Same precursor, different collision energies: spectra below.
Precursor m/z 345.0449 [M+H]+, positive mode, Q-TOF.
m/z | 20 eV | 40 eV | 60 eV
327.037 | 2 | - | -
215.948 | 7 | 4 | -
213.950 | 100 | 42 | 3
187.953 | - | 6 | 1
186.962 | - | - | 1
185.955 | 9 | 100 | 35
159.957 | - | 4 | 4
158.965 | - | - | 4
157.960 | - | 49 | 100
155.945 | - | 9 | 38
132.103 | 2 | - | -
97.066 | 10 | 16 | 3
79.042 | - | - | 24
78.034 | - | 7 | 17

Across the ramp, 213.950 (C7H5BrNO2+) is the base peak at the low end and 157.960 (C5H5BrN+) at the high end.
1. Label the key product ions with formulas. 213.950 C7H5BrNO2+; 185.955 C6H5BrNO+; 157.960 C5H5BrN+; 155.945 C5H3BrN+; 97.066 C6H9O+; 79.042 C5H5N+; 78.034 C5H4N+
2. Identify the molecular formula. C13H17BrN2O4
3. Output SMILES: CC1OCCC1(O)CNC(=O)Cn1cc(Br)ccc1=O
4. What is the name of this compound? 2-(5-bromo-2-oxo-1,2-dihydropyridin-1-yl)-N-[(3-hydroxy-2-methyloxolan-3-yl)methyl]acetamide
